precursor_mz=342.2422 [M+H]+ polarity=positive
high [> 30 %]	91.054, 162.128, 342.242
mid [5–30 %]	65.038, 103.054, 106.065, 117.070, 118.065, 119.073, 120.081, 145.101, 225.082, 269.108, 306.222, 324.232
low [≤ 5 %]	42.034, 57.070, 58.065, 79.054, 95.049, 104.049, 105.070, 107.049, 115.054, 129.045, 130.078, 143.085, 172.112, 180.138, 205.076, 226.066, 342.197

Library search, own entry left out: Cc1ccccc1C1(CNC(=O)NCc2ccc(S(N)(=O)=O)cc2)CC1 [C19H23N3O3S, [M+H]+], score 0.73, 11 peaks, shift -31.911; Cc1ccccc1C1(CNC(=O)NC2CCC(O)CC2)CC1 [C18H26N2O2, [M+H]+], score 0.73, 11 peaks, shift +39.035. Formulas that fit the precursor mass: C17H32ClN5 (+0.9 ppm), C22H31NO2 (-1.6 ppm), C14H33ClFN5O (-2.5 ppm), C17H34F3NS (-4.3 ppm), C19H32FNO3 (-5.0 ppm); 10 CHNOPSFCl formulas within 5 ppm. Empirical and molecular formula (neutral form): C22H31NO2. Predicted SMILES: CCCC(NC(CCC)C(O)c1ccccc1)C(O)c1ccccc1. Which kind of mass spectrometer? Orbitrap ID-X, MSn scans merged into one pseudo-MS2. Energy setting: stepped or merged NCE 20/30/40/60.
